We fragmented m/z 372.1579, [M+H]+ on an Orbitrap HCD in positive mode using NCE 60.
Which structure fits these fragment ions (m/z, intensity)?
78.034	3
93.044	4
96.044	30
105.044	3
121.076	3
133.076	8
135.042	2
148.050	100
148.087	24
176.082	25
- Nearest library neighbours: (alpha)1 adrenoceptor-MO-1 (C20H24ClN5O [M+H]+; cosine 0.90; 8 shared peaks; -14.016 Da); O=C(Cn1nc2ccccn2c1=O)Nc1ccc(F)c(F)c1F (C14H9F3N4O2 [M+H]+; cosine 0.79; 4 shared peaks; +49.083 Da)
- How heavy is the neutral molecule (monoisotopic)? 371.1513
- Assigned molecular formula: C19H22ClN5O
- Identify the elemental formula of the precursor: C19H23ClN5O+
- What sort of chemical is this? Piperazines
- Assigned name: trazodone
- Molecular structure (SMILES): O=c1n(CCCN2CCN(c3cccc(Cl)c3)CC2)nc2ccccn12
